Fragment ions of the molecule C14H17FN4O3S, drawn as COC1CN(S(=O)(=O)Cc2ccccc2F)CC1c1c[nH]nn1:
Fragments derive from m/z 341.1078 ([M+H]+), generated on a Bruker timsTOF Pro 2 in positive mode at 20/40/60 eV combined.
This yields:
above 30% of base peak:
109.0453 [C7H6F+]
5-30%:
277.1464 215.0604 167.0936 108.0683 [C6H8N2+] 83.0292 80.0496 [C5H6N+]
below 5%:
341.1080 [C14H18FN4O3S+] 197.0497 142.0328 112.0761 107.0606 [C6H7N2+]
CCS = 173.0
